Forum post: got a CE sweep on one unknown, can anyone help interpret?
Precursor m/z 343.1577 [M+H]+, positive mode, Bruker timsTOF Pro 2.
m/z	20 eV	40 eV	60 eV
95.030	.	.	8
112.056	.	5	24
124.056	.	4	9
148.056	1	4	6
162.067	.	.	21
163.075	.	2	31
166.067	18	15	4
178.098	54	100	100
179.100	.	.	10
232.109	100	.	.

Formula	C18H19FN4O2
Smiles	CCc1nn(CCC(=O)Nc2ccc(F)cc2)c(=O)c(C#N)c1CC
